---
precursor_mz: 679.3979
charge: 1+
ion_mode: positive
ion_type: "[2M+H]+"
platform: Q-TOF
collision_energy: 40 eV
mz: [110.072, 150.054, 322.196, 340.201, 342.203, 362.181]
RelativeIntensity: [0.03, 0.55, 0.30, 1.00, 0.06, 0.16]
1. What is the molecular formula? C20H25N3O2
2. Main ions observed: 340.201 C20H26N3O2+; 150.054 C8H8NO2+
3. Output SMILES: CCC1CN(c2ccccc2)CCN1C(=O)c1ncc(C)cc1OC
